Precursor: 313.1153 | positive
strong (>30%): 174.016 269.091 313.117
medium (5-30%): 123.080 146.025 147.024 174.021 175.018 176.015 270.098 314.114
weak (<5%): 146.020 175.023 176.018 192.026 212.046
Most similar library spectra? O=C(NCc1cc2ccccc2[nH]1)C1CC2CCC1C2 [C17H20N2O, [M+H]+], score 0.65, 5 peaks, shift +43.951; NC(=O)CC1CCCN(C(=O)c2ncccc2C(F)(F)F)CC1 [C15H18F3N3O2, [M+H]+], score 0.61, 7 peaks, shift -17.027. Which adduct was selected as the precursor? [M+H-H2O]+. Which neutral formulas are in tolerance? C9H18F3N6O2P (+1.5 ppm), C15H17F3N2O3 (-1.6 ppm), C8H17F3N8OS (-3.7 ppm); 67 CHNOPSFCl formulas within 10 ppm. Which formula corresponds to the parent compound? C15H17F3N2O3. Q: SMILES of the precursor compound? O=C(O)CCC1CCCN(C(=O)c2ncccc2C(F)(F)F)C1. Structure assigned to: 3-{1-[3-(trifluoromethyl)pyridine-2-carbonyl]piperidin-3-yl}propanoic acid. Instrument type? Bruker timsTOF Pro 2. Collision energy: 20 eV. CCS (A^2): 158.6.
